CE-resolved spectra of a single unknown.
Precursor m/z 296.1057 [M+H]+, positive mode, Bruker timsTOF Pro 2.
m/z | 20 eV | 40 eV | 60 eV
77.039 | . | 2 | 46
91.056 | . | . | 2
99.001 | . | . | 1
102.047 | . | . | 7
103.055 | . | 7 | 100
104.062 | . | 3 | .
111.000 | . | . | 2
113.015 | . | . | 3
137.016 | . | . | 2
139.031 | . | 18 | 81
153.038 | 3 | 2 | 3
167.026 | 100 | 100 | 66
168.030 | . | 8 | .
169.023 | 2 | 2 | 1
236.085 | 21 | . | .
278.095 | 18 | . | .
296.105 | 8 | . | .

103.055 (C8H7+) becomes the base peak at high energy, while 167.026 (C9H8ClO+) holds that role at low energy.
1. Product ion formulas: 278.095 C15H17ClNO2+; 236.085 C13H15ClNO+; 167.026 C9H8ClO+; 139.031 C8H8Cl+; 103.055 C8H7+; 77.039 C6H5+
2. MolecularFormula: C15H18ClNO3
3. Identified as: 2-[1-(2-chloro-4,5-dimethylbenzoyl)pyrrolidin-2-yl]acetic acid
4. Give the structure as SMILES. Cc1cc(Cl)c(C(=O)N2CCCC2CC(=O)O)cc1C
